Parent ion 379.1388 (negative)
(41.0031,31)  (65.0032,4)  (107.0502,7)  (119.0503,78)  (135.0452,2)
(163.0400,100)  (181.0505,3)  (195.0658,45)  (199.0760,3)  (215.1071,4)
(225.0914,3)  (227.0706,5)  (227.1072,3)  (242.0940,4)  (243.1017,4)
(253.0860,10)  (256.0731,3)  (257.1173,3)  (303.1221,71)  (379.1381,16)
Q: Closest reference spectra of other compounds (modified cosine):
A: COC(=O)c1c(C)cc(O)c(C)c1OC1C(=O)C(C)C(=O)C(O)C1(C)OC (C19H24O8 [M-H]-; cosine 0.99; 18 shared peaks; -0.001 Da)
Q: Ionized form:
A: [M-H]-
Q: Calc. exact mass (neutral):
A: 380.1471
Q: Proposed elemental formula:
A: C19H24O8
Q: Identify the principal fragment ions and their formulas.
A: 303.1221 C17H19O5-; 195.0658 C10H11O4-; 163.0400 C9H7O3-; 119.0503 C8H7O-; 41.0031 C2HO-
Q: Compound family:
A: Benzene and substituted derivatives / Benzoic acids and derivatives
Q: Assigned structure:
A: COC(=O)c1c(C)cc(OC2=C(C)C(=O)C(O)C(C)(OC)C2O)c(C)c1O
Q: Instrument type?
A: Orbitrap ID-X, MSn scans merged into one pseudo-MS2
Q: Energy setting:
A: stepped or merged NCE 20/30/40/60
